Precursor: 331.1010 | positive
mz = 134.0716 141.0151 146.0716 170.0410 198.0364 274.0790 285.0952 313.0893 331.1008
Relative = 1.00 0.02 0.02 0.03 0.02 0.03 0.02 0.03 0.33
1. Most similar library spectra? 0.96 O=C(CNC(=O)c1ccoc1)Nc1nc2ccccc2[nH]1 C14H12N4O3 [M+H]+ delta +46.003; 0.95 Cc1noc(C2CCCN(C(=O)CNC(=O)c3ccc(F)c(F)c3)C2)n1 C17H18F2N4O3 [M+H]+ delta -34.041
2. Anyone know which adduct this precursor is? [M+H]+
3. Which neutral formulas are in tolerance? C16H12F2N4O2 (+2.7 ppm), C15H17ClF2N2O2 (-2.8 ppm), C9H17F3N6S2 (+8.8 ppm), C10H17ClF2N4O4 (+9.3 ppm); 74 CHNOPSFCl formulas within 10 ppm
4. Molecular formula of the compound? C16H12F2N4O2
5. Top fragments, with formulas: 134.0716 C7H8N3+
6. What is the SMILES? c1(F)cc(F)cc(C(=O)NCC(=O)Nc2nc3ccccc3[nH]2)c1
7. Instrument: Bruker timsTOF Pro 2
8. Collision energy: 20 eV
9. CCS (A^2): 179.4
